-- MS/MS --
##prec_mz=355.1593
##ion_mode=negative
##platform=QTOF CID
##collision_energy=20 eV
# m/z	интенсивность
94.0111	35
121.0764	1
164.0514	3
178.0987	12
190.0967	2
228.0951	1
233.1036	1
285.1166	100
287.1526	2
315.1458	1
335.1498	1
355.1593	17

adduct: [M-H]-
formula: C16H22F2N4O3
groups: amide, alcohol, pyrrolidine, pyrazole
smiles: CNC(=O)C1CN(C(=O)C(F)(F)C2(O)CCC2)CC1c1cnn(C)c1
